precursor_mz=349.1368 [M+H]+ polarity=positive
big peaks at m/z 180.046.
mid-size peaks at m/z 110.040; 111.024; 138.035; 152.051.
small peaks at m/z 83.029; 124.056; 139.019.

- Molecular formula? C18H18F2N2O3
- Formula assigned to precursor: C18H19F2N2O3+
- 2D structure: CC(=O)Nc1ccc(F)c(C(=O)Nc2cc(F)ccc2OC(C)C)c1
- Which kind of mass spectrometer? Bruker timsTOF Pro 2
- Collision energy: 40 eV
- CCS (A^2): 179.2
